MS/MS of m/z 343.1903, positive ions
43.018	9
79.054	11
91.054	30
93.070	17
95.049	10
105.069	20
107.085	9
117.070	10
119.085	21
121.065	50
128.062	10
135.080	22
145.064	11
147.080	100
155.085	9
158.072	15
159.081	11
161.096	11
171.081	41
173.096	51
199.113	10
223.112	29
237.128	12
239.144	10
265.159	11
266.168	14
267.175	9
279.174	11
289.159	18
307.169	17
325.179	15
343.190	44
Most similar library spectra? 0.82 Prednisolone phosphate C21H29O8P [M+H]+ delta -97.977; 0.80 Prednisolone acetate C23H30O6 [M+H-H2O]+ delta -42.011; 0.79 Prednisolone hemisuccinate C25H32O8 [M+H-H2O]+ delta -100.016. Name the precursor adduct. [M+H-H2O]+. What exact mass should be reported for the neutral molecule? 360.1937. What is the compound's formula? C21H28O5. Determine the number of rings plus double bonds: 8. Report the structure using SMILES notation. CC12C=CC(=O)C=C1CCC1C2C(O)CC2(C)C1CCC2(O)C(=O)CO. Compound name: prednisolone. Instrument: Orbitrap ID-X. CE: merged NCE 20/30/60.
